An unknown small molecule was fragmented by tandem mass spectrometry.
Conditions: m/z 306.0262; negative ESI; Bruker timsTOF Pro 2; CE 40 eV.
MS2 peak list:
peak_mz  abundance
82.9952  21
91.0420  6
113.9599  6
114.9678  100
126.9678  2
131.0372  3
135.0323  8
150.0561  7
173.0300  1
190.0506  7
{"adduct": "[M-H]-", "formula": "C14H13NO3S2", "smiles": "COC(=O)c1ccc(NC(=O)CSc2cccs2)cc1"}
